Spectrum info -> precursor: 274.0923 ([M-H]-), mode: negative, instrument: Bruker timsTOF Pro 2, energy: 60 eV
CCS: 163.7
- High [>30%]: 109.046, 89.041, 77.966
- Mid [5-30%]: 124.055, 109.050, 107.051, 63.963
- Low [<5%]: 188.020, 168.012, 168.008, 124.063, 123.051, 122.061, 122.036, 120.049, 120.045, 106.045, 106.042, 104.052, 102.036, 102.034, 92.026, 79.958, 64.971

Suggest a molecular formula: C12H18FNO3S
Structure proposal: O=S(=O)(NCC(O)CCC)c1ccc(C)cc1F
What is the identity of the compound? 2-fluoro-N-(2-hydroxypentyl)-4-methylbenzene-1-sulfonamide
